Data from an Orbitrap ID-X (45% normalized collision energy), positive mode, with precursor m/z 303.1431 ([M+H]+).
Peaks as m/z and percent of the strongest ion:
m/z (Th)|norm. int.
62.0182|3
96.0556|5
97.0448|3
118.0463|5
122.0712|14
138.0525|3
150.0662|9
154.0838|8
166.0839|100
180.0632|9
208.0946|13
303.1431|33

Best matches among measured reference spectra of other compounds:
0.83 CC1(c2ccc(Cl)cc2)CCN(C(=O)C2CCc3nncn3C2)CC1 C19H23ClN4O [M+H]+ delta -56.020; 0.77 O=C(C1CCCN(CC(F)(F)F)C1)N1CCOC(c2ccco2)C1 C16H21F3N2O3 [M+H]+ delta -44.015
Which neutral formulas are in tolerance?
C8H23N4O6P (+1.0 ppm), C13H17F3N4O (+1.3 ppm), C14H22O7 (-2.4 ppm), C13H25F3S2 (+2.8 ppm); 17 CHNOPSFCl formulas within 5 ppm
Identify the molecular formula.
C13H17F3N4O
What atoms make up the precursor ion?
C13H18F3N4O+
Which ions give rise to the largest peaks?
208.0946 C9H13F3NO+; 166.0839 C7H11F3N+; 122.0712 C6H8N3+
What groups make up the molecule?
amide; piperidine; trifluoromethyl
Inferred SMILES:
O=C(C1CCc2nncn2C1)N1CCC(C(F)(F)F)CC1
